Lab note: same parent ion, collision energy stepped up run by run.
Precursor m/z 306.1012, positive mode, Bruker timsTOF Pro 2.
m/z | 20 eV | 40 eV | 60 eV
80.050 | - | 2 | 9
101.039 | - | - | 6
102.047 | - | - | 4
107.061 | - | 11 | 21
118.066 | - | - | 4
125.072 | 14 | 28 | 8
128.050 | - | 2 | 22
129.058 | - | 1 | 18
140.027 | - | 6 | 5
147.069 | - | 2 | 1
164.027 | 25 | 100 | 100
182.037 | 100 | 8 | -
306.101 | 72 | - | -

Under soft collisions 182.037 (C9H9ClNO+) leads; under hard collisions 164.027 (C9H7ClN+) leads.
- Adduct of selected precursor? [M+H]+
- Give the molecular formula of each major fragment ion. 182.037 C9H9ClNO+, 164.027 C9H7ClN+, 129.058 C9H7N+, 128.050 C9H6N+, 125.072 C6H9N2O+, 107.061 C6H7N2+
- State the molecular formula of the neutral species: C15H16ClN3O2
- Any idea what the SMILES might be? CCNc1ccc(Cl)cc1C(=O)Nc1c[nH]c(=O)c(C)c1
